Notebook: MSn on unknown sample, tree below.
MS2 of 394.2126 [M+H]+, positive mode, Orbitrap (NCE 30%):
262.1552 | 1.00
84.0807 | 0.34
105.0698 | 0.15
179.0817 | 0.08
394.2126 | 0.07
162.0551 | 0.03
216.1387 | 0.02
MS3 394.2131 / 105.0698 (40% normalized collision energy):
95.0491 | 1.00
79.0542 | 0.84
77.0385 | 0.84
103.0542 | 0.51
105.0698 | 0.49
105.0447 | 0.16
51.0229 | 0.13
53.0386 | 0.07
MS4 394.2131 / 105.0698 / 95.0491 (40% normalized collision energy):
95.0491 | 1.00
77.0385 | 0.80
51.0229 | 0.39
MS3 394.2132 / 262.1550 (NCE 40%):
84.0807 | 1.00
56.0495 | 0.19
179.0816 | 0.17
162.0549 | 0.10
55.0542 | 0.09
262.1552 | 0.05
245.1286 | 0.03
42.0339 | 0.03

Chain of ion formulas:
C23H28N3O3+, minus C15H19N3O3 gives C8H9+
C23H28N3O3+, minus C9H8O gives C14H20N3O2+
{"formula": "C23H27N3O3", "smiles": "O=C(NC1CCN(C(=O)CCc2ccccc2)CC1)c1cc(C2CC2)[nH]c(=O)c1"}
